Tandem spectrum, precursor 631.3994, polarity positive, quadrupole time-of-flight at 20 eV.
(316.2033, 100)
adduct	[2M+H]+
formula	C18H25N3O2
fragments	316.2033 C18H26N3O2+
